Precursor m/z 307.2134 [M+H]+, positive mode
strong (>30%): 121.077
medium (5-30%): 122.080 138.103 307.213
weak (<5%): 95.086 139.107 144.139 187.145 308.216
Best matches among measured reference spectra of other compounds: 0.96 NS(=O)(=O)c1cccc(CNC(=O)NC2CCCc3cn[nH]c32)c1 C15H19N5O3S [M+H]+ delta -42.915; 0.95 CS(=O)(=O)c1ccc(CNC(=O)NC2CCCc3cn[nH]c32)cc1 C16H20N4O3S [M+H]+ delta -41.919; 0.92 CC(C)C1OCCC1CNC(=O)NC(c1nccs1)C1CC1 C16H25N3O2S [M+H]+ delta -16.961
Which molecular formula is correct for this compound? C16H26N4O2
Determine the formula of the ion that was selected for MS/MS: C16H27N4O2+
Substructures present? methoxy; urea; pyrazole
Which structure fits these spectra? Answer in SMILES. COCC1CCC(NC(=O)NC2CCCc3cn[nH]c32)CC1
Instrument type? Bruker timsTOF Pro 2
Collision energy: 20 eV
CCS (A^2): 180.7
